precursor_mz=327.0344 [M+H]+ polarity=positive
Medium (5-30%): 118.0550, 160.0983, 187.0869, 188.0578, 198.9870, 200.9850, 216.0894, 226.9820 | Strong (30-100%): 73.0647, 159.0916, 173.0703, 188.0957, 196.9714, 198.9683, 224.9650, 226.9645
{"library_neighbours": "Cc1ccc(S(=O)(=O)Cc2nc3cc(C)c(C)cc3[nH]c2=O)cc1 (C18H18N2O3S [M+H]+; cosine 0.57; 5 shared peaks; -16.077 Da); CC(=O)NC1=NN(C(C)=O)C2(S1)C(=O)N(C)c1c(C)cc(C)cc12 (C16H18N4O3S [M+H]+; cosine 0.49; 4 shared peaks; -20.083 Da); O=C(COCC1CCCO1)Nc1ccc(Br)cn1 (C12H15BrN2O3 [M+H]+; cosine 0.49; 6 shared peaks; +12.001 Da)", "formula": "C13H15BrN2O3", "precursor_ion": "C13H16BrN2O3+", "fragments": "224.9650 C8H6BrN2O+, 196.9714 C7H6BrN2+, 188.0957 C11H12N2O+, 159.0916 C10H11N2+, 73.0647 C4H9O+", "rdbe": "7", "smiles": "CCC(OC)C(=O)N1CC(=O)Nc2ccc(Br)cc21", "instrument": "Bruker timsTOF Pro 2", "collision_energy": "40 eV", "ccs": "161.7"}
